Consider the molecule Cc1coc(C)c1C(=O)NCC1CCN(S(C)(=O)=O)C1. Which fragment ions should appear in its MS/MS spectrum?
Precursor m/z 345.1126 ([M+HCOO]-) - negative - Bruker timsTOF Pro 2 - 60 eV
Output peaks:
<mass_to_charge>207.0903 206.1061 205.1033 160.0196 160.0157 133.0297 125.0712 122.0239 95.0498 93.9960 78.9848 78.9731</mass_to_charge>
<int>48 999 64 36 83 76 142 138 408 207 232 325</int>
<ann>"" "C11H14N2O2-" "" "" "" "C8H5O2-" "C6H9N2O-" "C6H4NO2-" "C6H7O-" "CH4NO2S-" "CH3O2S-" "HNO2S-"</ann>
